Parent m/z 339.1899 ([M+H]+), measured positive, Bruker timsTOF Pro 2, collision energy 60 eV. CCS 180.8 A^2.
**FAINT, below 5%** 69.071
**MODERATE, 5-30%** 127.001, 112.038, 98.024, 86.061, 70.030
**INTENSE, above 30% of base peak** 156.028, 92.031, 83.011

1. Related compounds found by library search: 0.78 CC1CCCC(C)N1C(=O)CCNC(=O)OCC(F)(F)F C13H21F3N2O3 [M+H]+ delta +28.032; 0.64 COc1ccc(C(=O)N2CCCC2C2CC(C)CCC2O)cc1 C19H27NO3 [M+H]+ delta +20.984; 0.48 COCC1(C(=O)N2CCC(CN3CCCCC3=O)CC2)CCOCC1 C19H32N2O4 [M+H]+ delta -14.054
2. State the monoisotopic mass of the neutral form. 338.1817
3. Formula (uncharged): C15H25F3N2O3
4. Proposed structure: C(F)(F)(F)COC(=O)NCCC(=O)N(C)C1CCCCCCC1
